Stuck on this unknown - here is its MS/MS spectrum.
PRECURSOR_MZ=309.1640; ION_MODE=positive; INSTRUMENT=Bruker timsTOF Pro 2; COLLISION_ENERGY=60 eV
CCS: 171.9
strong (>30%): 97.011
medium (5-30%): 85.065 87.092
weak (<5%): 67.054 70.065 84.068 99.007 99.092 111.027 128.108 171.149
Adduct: [M+H]+
Precursor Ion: C16H25N2O2S+
Fragments: 171.149 C9H19N2O+; 128.108 C7H14NO+; 99.092 C5H11N2+; 97.011 C5H5S+; 87.092 C4H11N2+; 85.065 C5H9O+; 84.068 C4H8N2+; 67.054 C5H7+
Formula: C16H24N2O2S
Rdbe: 6
Smiles: O=C(CCc1cccs1)N1CCN(CC2CCCO2)CC1
